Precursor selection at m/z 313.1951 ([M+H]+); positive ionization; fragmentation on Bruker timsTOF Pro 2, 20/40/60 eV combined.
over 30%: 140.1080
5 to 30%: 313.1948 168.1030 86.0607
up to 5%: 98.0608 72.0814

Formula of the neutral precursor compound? C16H28N2O2S
Give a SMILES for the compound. CSC1CCCC(NC(=O)C(C(C)C)N2CCCC2=O)C1
